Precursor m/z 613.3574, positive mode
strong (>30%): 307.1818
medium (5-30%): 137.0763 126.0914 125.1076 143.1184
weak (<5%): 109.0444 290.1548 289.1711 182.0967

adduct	[2M+H]+
neutral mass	306.1744
formula	C17H23FN2O2
fragments	307.1818 C17H24FN2O2+, 143.1184 C7H15N2O+, 137.0763 C9H10F+, 126.0914 C7H12NO+, 125.1076 C7H13N2+
smiles	CC(C)(C(=O)NC1CCC(=O)NC1(C)C)c1cccc(F)c1
instrument	Bruker timsTOF Pro 2
collision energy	20/40/60 eV combined
ccs	250.9
